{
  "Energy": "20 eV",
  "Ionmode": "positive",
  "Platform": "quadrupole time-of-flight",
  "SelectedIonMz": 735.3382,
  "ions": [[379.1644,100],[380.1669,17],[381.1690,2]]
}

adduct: [2M+Na]+
formula: C20H24N2O4
